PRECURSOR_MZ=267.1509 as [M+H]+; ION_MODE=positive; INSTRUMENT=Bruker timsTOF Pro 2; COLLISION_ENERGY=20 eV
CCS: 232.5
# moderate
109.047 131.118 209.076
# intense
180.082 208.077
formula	C14H19FN2O2
smiles	CN(CC(=O)NC(C)C)C(=O)Cc1ccc(F)cc1
